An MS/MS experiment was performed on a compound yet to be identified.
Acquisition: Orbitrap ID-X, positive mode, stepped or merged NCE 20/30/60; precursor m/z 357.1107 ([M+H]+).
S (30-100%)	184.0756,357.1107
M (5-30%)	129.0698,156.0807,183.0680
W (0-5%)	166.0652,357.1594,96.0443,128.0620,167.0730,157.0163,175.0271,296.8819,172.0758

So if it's [M+H]+, the molecule itself is 357.1107 - 1.0073 = 356.1034 Da.
At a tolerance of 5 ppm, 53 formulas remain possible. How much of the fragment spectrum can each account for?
C17H17N4O3P -1.1 ppm, 99%
C18H17ClN4O2 -1.6 ppm, 99%
C9H19ClFN8O2P -1.9 ppm, 99%
C11H14ClFN10O +2.7 ppm, 98%
C13H14F2N6O4 -2.9 ppm, 99%
Fragments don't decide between C18H17ClN4O2 and C17H17N4O3P here. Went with C18H17ClN4O2 (-1.6 ppm, RDBE 12).
Candidate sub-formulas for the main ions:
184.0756 C12H10NO+, loss of C6H8ClN3O
166.0652 C12H8N+, loss of C6H10ClN3O2
156.0807 C11H10N+, loss of C7H8ClN3O2
Annotated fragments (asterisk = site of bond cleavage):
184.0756 *Cc1cccnc1Oc1ccccc1
Identification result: 4-CHLORO-1-ETHYL-N-[(2-PHENOXYPYRIDIN-3-YL)METHYL]-1H-PYRAZOLE-3-CARBOXAMIDE (C18H17ClN4O2) with SMILES CCn1cc(Cl)c(C(=O)NCc2cccnc2Oc2ccccc2)n1.
